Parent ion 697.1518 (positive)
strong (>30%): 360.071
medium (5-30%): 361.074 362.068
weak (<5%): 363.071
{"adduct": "[2M+Na]+", "formula": "C16H19NO3S2", "fragments": "360.071 C16H19NNaO3S2+", "rdbe": "8", "instrument": "Bruker timsTOF Pro 2", "collision_energy": "20 eV", "ccs": "262.6"}
